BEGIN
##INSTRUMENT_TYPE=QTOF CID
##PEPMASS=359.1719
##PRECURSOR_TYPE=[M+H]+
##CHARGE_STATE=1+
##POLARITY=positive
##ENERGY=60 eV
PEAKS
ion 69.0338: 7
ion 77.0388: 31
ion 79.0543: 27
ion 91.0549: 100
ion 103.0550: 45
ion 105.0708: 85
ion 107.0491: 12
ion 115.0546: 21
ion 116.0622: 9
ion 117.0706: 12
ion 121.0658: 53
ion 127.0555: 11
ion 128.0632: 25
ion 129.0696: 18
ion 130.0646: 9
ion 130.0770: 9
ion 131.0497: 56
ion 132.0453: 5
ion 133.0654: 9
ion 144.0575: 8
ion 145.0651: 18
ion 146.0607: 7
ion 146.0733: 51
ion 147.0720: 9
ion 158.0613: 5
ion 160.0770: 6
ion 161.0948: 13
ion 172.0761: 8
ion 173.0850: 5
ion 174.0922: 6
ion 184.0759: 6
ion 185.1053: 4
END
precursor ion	C18H23N4O4+
fragments	131.0497 C9H7O+; 105.0708 C8H9+; 91.0549 C7H7+
formula	C18H22N4O4
rdbe	10
groups	amide, alcohol, methoxy, benzene ring
smiles	COc1ccccc1C1(CNC(=O)c2cn(C3COCC3O)nn2)CC1
name	1-[(3R,4S)-4-hydroxyoxolan-3-yl]-N-{[1-(2-methoxyphenyl)cyclopropyl]methyl}-1H-1,2,3-triazole-4-carboxamide
